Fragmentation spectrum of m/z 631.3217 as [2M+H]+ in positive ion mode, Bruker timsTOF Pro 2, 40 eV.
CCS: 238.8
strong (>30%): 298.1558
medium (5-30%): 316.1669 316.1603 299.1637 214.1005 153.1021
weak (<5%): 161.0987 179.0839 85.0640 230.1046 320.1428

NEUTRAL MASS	315.1583
FORMULA	C17H21N3O3
RDBE	9
SMILES	O=C(NCc1cccc(CO)c1)C1CCCOC1c1cn[nH]c1
